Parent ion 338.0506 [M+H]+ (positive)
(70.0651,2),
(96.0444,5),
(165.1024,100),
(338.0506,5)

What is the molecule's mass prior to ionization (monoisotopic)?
337.0426
Assigned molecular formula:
C14H16BrN3O2
Identify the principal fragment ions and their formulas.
165.1024 C9H13N2O+; 96.0444 C5H6NO+
Diagnostic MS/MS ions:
70.0651 = pyrrolinium (proline/pyrrolidine immonium)
Which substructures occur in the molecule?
tertiary amine, pyridine, pyrrolidine, aryl bromide
Q: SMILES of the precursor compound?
n1c(CN2CCC(Oc3ccncc3Br)C2)coc1C
Proper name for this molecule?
3-bromo-4-({1-[(2-methyl-1,3-oxazol-4-yl)methyl]pyrrolidin-3-yl}oxy)pyridine
Instrument:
Orbitrap ID-X
Collision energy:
NCE 15
